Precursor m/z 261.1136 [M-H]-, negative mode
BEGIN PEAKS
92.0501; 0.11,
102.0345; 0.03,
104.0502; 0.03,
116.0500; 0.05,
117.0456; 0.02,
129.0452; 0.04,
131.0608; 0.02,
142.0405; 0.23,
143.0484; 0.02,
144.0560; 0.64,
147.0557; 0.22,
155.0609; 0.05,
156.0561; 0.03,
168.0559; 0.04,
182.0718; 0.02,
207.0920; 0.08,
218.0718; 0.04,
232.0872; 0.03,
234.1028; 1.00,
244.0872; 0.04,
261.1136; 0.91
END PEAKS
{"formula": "C16H14N4", "fragments": "234.1028 C15H12N3-, 155.0609 C10H7N2-, 144.0560 C8H6N3-, 142.0405 C8H4N3-, 92.0501 C6H6N-", "rdbe": "12", "groups": "benzene ring; pyridine; pyrimidine", "smiles": "c1cccc2c(NC3CC3c3cccnc3)ncnc12", "instrument": "Orbitrap ID-X", "collision_energy": "30% (normalized)"}
